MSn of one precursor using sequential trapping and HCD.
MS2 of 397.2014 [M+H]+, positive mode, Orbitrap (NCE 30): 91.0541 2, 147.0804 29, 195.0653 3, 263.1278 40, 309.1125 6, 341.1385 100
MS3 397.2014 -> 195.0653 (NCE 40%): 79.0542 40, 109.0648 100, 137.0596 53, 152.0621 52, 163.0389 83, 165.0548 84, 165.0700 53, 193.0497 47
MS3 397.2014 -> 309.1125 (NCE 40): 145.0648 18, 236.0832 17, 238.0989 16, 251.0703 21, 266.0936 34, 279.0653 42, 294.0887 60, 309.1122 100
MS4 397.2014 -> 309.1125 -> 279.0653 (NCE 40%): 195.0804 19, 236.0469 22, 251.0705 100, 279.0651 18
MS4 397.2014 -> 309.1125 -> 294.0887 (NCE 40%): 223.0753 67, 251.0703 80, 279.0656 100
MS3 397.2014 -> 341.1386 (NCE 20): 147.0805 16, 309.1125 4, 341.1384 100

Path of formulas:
C24H29O5+ -(C14H18O)-> C10H11O4+
C24H29O5+ -(C5H12O)-> C19H17O4+ -(C2H6)-> C17H11O4+
C24H29O5+ -(C5H12O)-> C19H17O4+ -(CH3)-> C18H14O4+
C24H29O5+ -(C4H8)-> C20H21O5+
1. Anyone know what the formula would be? C24H28O5
2. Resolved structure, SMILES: COc1ccc(C=CC(=O)c2c(OC)cc(OC)c(CC=C(C)C)c2OC)cc1
